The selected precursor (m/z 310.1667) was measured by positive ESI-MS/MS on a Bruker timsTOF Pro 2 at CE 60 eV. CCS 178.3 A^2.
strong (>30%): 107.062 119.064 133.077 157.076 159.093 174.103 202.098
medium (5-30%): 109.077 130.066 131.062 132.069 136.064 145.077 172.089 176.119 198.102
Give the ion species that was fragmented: [M+H]+
Molecular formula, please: C17H19N5O
Proposed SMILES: Cc1nc(O)c2c(n1)CN(c1nc(C3CC3)nc3c1CCC3)C2
